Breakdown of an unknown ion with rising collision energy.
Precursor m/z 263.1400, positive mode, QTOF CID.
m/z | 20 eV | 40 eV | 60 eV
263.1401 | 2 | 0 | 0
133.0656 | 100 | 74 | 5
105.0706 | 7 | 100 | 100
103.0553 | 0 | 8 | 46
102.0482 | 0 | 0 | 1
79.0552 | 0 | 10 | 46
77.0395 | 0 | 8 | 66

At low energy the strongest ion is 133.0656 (C9H9O+), but at high energy 105.0706 (C8H9+) outgrows it.
In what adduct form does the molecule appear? [M+H]+. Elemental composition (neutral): C14H18N2O3. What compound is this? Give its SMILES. Cc1cccc(C)c1C(=O)N1CCC(O)(C(N)=O)C1.
